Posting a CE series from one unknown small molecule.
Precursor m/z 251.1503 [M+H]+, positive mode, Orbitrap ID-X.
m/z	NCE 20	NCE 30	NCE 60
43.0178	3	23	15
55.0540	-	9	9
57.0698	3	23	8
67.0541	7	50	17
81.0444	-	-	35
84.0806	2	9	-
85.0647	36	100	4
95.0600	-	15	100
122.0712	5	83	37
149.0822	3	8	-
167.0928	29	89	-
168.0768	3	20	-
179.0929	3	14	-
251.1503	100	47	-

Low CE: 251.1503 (C12H19N4O2+) most intense. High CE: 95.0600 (C5H7N2+) most intense.
1. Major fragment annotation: 179.0929 C8H11N4O+; 167.0928 C7H11N4O+; 122.0712 C6H8N3+; 95.0600 C5H7N2+; 85.0647 C5H9O+; 67.0541 C5H7+; 57.0698 C4H9+; 43.0178 C2H3O+
2. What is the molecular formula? C12H18N4O2
3. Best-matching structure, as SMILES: CNc1nc(C)cc(C(=O)NCC2CCCO2)n1
